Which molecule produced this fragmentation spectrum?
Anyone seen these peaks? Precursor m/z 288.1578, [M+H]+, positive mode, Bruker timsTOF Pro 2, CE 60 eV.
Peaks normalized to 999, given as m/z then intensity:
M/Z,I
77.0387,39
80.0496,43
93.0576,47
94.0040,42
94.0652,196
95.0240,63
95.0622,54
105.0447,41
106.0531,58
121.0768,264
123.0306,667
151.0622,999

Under [M+H]+, neutral M equals 288.1578 - 1.0073 = 287.1505 Da.
Mass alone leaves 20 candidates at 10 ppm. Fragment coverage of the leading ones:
C10H18FN7O2 -0.3 ppm, 100%
C11H22N5O2P -2.0 ppm, 100%
C13H17N7O +3.7 ppm, 100%
Tie-break: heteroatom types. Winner C13H17N7O (+3.7 ppm, RDBE 9); runner-up C10H18FN7O2 needs more element kinds.
Breaking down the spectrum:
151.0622 C6H7N4O+, loss of C7H11N3
123.0306 C4H3N4O+, loss of C9H15N3
121.0768 C7H9N2+, loss of C6H9N5O
106.0531 C6H6N2+, loss of C7H12N5O
95.0622 C5H7N2+, loss of C8H11N5O
94.0652 C6H8N+, loss of C7H10N6O
94.0040 C3N3O+, loss of C10H18N4
93.0576 C6H7N+, loss of C7H11N6O
80.0496 C5H6N+, loss of C8H12N6O
Putative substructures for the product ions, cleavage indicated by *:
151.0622 *C(=O)c1nc2n(n1)CCCN2
121.0768 *CCCc1n[nH]cc1C*
Identified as 5-{4H,5H,6H,7H-[1,2,4]triazolo[1,5-a]pyrimidine-2-carbonyl}-2H,4H,5H,6H,7H,8H-pyrazolo[4,3-c]azepine (C13H17N7O); SMILES: O=C(c1nc2n(n1)CCCN2)N1CCCc2n[nH]cc2C1
